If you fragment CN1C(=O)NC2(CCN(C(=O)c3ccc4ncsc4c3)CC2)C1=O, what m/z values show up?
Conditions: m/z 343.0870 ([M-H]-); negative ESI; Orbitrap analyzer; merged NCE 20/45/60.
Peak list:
strong (>30%): 41.9981 [CNO-] 134.0064 [C7H4NS-] 343.0870 [C16H15N4O3S-]
medium (5-30%): 118.9927 138.0429 [C6H6N2O2-] 177.0121 [C8H5N2OS-] 203.0278 [C10H7N2OS-] 231.0221
weak (<5%): 139.0505 [C6H7N2O2-] 286.0652 [C14H12N3O2S-]
